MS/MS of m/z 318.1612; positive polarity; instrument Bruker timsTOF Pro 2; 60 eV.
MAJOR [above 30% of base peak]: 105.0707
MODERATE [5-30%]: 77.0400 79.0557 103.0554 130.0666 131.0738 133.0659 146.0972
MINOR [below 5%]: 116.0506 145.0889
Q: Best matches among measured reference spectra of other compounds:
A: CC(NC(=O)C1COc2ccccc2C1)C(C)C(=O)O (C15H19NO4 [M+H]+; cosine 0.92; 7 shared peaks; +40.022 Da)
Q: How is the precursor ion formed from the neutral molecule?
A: [M+H]+
Q: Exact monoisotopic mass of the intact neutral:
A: 317.1528
Q: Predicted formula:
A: C20H19N3O
Q: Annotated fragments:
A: 105.0707 C8H9+; 79.0557 C6H7+; 77.0400 C6H5+
Q: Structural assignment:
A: Cc1cccc(C(=O)N(C)c2ccc(-c3ccccc3)nn2)c1C
